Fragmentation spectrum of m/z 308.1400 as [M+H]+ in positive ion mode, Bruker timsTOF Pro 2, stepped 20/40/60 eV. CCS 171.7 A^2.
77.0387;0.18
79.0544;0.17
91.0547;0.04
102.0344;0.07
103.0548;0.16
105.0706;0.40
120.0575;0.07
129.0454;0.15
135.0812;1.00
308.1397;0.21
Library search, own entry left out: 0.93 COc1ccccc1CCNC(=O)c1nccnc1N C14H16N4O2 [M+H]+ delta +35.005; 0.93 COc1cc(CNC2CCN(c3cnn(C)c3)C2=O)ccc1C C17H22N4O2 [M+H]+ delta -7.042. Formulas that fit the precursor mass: C18H17N3O2 (+2.1 ppm), C16H22NO3P (-3.3 ppm), C15H21ClF3N (+4.1 ppm), C13H18ClN7 (+4.9 ppm); 31 CHNOPSFCl formulas within 10 ppm. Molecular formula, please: C18H17N3O2. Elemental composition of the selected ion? C18H18N3O2+. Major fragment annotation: 135.0812 C9H11O+; 105.0706 C8H9+; 103.0548 C8H7+; 79.0544 C6H7+; 77.0387 C6H5+. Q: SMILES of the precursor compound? COc1ccccc1CCNC(=O)c1cnc2ccccc2n1. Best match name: N-[2-(2-methoxyphenyl)ethyl]quinoxaline-2-carboxamide.
